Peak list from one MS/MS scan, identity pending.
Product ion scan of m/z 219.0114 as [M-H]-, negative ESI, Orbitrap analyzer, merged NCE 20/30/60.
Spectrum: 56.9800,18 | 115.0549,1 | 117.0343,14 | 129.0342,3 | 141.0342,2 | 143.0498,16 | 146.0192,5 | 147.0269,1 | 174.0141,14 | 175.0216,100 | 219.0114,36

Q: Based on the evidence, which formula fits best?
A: C11H8O3S
Q: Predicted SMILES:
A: O=C(O)c1ccc(-c2ccc(O)cc2)s1
